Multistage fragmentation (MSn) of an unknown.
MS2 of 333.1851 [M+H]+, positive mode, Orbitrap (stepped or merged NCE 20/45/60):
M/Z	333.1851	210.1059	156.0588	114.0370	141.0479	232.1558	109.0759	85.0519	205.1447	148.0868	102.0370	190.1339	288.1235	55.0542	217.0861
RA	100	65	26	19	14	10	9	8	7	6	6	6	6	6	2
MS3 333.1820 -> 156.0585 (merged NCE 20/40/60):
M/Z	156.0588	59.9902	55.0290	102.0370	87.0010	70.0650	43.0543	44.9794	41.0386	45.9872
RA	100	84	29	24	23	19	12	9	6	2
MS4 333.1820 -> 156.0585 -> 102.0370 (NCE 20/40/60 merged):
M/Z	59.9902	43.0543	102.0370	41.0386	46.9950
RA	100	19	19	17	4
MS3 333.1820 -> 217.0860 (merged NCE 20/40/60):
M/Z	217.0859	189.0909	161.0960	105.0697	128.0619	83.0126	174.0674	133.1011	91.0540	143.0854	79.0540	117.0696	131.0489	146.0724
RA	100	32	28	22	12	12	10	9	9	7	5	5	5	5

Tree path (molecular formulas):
C16H25N6S+ -(C10H15N3)-> C6H10N3S+ -(C2H2N2)-> C4H8NS+
formula	C16H24N6S
smiles	Cc1cnc(N(C)C2CCCN(c3nc(C(C)C)ns3)C2)nc1
